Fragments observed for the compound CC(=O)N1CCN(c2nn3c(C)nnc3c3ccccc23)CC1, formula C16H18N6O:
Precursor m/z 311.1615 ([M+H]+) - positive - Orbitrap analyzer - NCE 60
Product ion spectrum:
|质荷比|相对强度|
|-----|-----|
|56.0495|100|
|85.0761|54|
|112.0758|24|
|129.0448|32|
|130.0653|25|
|157.0762|82|
|185.0824|35|
|226.1091|23|
